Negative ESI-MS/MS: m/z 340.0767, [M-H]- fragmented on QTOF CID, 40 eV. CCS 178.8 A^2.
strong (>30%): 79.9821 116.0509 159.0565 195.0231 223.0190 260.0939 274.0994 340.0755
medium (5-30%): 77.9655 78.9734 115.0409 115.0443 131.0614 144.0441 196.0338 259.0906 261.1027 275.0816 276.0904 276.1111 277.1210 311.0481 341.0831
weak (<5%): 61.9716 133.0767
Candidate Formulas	C17H15N3O3S (+1.7 ppm), C18H8FN7 (+4.3 ppm), C17H15F4NS (-6.3 ppm); 84 CHNOPSFCl formulas within 10 ppm
Formula	C17H15N3O3S
Groups	amide, sulfonamide, benzene ring, pyridine
Smiles	NS(=O)(=O)c1ccc2c(c1)N(C(=O)c1cc3ccccn3c1)CC2
Name	1-(indolizine-2-carbonyl)-2,3-dihydro-1H-indole-6-sulfonamide
